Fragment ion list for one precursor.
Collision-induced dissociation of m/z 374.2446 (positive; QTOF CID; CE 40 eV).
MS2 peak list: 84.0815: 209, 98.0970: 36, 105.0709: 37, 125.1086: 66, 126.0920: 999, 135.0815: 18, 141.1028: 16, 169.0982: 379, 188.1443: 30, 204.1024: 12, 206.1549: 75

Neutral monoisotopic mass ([M+H]+): 374.2446 - 1.0073 = 373.2373 Da
Against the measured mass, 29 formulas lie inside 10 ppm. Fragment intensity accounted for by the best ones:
C21H31N3O3 +2.1 ppm, 100%
C15H32N7O2P +4.9 ppm, 100%
C14H28FN9O2 +6.2 ppm, 100%
C16H29F2N7O -7.6 ppm, 100%
C17H27N9O +9.3 ppm, 100%
Explained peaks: C21H31N3O3 ties C17H27N9O. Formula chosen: C21H31N3O3 (+2.1 ppm, RDBE 8).
Fragment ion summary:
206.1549 C13H20NO+, loss of C8H12N2O2
169.0982 C8H13N2O2+, loss of C13H19NO
126.0920 C7H12NO+, loss of C14H20N2O2
125.1086 C7H13N2+, loss of C14H19NO3
105.0709 C8H9+, loss of C13H23N3O3
98.0970 C6H12N+, loss of C15H20N2O3
84.0815 C5H10N+, loss of C16H22N2O3; tetrahydropyridinium (piperidine type)
Fragment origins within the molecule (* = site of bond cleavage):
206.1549 *N1CCC(Oc2c(C)cccc2C)CC1
169.0982 *C(=O)NC(C)CN1CCCC1=O
126.0920 *C(C)CN1CCCC1=O
105.0709 *c1c(C)cccc1C
Compound: Cc1cccc(C)c1OC1CCN(C(=O)NC(C)CN2CCCC2=O)CC1; Formula: C21H31N3O3
